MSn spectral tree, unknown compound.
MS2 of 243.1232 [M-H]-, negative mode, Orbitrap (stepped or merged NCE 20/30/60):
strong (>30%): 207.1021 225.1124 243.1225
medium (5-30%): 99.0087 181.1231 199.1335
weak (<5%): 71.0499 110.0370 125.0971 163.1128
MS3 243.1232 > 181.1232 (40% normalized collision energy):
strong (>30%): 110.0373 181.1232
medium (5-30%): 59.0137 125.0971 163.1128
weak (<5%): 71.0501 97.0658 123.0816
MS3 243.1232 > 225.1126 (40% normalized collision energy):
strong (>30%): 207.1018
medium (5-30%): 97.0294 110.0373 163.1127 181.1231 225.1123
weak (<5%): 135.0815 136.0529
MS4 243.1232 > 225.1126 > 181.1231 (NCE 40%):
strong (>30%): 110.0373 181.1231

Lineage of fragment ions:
C12H19O5- -(CH2O3)-> C11H17O2-
C12H19O5- -(H2O)-> C12H17O4- -(CO2)-> C11H17O2-
Formula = C12H20O5
Class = Medium-chain keto acids and derivatives
Smiles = O=C(O)CCCCCCCC(=O)CCC(=O)O
Name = 4-Oxododecanedioic acid
Reported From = Fusarium fujikuroi
